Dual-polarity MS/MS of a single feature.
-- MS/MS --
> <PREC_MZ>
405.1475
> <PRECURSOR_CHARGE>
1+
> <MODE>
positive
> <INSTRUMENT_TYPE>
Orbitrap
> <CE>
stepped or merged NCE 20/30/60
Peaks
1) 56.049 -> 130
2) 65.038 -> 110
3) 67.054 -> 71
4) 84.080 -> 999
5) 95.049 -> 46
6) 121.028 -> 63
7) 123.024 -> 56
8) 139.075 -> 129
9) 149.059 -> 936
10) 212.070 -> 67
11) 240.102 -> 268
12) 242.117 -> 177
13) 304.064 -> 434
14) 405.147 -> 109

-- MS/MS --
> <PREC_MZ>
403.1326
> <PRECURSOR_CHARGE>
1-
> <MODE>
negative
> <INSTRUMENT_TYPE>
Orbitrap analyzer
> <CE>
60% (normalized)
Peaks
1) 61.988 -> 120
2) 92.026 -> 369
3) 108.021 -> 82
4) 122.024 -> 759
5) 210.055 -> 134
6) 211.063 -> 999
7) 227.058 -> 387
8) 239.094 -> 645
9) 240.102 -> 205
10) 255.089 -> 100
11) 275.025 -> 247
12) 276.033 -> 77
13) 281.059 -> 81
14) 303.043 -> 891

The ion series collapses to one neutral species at 404.1402 from 405.1475 as [M+H]+, 404.1399 from 403.1326 as [M-H]-.
- What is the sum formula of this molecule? C20H24N2O5S
- Which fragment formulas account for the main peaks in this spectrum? from the [M+H]+ precursor, 304.064 C15H14NO4S+, 242.117 C15H16NO2+, 240.102 C15H14NO2+, 149.059 C9H9O2+, 84.080 C5H10N+
- Give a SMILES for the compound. CCOc1cccc(C(=O)Nc2ccc(S(=O)(=O)NCC3CCCO3)cc2)c1
